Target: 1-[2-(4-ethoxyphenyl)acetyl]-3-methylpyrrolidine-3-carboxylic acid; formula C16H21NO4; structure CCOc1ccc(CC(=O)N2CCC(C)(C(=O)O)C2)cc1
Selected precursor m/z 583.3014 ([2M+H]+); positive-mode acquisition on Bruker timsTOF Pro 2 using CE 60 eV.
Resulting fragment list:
strong (>30%): 292.1556 [C16H22NO4+] 84.0830 130.0841 135.0823 [C9H11O+]
